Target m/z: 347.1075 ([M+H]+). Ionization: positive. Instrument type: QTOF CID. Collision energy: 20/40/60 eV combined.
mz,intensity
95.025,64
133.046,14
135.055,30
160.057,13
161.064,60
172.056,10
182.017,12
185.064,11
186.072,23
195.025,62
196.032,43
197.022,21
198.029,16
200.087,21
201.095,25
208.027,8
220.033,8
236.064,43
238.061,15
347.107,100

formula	C17H16ClFN4O
smiles	O=C(NCCc1c[nH]c2c(F)cc(Cl)cc12)c1ccnn1C1CC1
name	N-[2-(5-chloro-7-fluoro-1H-indol-3-yl)ethyl]-1-cyclopropyl-1H-pyrazole-5-carboxamide
